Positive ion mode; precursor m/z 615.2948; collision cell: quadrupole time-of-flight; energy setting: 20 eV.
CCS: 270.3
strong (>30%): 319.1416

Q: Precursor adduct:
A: [2M+Na]+
Q: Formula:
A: C18H20N2O2
Q: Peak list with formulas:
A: 319.1416 C18H20N2NaO2+
